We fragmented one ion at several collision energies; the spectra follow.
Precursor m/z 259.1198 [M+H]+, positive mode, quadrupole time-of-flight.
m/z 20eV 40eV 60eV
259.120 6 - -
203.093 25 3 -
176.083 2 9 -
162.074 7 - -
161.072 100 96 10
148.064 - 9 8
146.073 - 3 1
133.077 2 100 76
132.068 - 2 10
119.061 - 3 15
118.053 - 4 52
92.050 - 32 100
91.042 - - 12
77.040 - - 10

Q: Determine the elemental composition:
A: C13H14N4O2
Q: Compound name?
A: 1-[(5-ethyl-1,2,4-oxadiazol-3-yl)methyl]-3-methyl-2,3-dihydro-1H-1,3-benzodiazol-2-one
Q: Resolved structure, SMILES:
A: CCc1nc(Cn2c(=O)n(C)c3ccccc32)no1
